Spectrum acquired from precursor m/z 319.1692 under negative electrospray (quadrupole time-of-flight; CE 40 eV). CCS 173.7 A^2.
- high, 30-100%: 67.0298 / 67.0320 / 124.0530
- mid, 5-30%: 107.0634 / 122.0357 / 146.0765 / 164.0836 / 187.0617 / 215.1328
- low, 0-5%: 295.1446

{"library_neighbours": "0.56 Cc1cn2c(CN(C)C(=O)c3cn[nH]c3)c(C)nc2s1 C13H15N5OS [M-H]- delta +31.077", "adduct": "[M-H]-", "neutral_mass": "320.1761", "candidate_formulas": "C17H25ClN4 (-0.9 ppm), C15H21FN6O (+1.2 ppm), C19H25FO3 (-7.2 ppm); 27 CHNOPSFCl formulas within 10 ppm", "formula": "C15H21FN6O", "smiles": "CN(CC1CC(F)CN1Cc1nccn1C)C(=O)c1cc[nH]n1"}
